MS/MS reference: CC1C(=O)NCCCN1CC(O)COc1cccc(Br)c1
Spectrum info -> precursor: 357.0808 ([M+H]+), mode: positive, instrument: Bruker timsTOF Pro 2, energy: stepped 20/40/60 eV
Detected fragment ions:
72.0816 31, 100.0761 5, 131.0498 3, 132.0577 5, 154.9494 4, 184.9605 3
210.9761 2, 272.0289 17, 286.0443 100, 329.0866 61, 357.0820 19
CCS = 179.2
